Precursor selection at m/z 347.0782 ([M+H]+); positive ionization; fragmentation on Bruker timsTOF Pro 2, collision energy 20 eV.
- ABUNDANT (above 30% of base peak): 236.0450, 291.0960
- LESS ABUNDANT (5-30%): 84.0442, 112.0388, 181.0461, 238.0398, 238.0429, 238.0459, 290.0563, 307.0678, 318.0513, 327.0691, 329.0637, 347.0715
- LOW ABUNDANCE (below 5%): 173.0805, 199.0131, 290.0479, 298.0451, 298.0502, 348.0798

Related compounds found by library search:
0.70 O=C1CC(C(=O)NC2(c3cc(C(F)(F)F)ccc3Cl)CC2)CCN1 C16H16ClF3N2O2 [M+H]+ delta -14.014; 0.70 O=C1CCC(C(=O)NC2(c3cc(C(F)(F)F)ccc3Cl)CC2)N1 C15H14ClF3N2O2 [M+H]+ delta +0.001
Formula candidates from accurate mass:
C11H16F2O10 (-0.7 ppm), C9H20FN4O3PS2 (+3.1 ppm), C15H14ClF3N2O2 (+3.9 ppm), C16H7FN8O (-5.1 ppm), C14H22Cl2F2OS (-7.9 ppm); 112 CHNOPSFCl formulas within 10 ppm
Determine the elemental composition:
C15H14ClF3N2O2
Which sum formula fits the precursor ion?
C15H15ClF3N2O2+
Which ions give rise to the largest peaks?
327.0691 C15H14ClF2N2O2+, 318.0513 C14H12ClF3NO2+, 298.0502 C14H10ClF3N2+, 291.0960 C15H13F2N2O2+, 290.0563 C13H12ClF3NO+, 236.0450 C10H10ClF3N+, 112.0388 C5H6NO2+, 84.0442 C4H6NO+
Mass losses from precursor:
FH (hydrogen fluoride) to 327.0691
Present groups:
amide, lactam, benzene ring, trifluoromethyl, aryl chloride
Which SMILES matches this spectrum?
O=C1CC(C(=O)NC2(c3cc(C(F)(F)F)ccc3Cl)CC2)CN1
